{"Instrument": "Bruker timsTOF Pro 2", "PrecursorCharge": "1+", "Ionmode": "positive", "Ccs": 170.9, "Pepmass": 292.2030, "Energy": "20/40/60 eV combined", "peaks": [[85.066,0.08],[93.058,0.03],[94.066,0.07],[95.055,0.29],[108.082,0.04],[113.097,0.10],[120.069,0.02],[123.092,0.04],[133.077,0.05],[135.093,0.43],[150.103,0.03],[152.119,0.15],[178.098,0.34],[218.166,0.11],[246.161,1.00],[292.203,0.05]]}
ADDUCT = [M+H]+
FORMULA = C16H25N3O2
SMILES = CCOC1(C(=O)N2CCC(c3cnn(C)c3)C2)CCCC1
NAME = 4-[1-(1-ethoxycyclopentanecarbonyl)pyrrolidin-3-yl]-1-methyl-1H-pyrazole
